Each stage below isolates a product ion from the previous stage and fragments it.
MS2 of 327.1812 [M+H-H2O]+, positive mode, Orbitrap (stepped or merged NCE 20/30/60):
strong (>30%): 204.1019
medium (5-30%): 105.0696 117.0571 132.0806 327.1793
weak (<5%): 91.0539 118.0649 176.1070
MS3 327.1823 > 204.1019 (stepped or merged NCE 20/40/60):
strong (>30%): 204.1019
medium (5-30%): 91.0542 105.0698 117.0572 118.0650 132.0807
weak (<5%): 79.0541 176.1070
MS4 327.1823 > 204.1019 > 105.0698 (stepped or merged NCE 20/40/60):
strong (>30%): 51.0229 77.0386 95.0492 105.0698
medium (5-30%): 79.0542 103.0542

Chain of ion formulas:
C18H23N4O2+ -(C6H9N3)-> C12H14NO2+
{"formula": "C18H24N4O3", "smiles": "Cc1cc(C(=O)NCC(O)c2ccnn2C)ccc1N1CCOCC1"}
